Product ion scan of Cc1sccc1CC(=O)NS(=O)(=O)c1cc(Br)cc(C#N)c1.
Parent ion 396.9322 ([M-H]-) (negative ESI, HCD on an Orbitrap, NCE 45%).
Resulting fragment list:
258.9176:12[C7H4BrN2O2S-] 243.9069:4[C7H3BrNO2S-] 205.9785:2[C8H2N2O3S-] 195.9397:100 194.9558:16 179.9449:6[C7H3BrN-] 115.0298:2 78.9184:47[Br-] 63.9620:4[O2S-] 41.9981:8[CNO-]
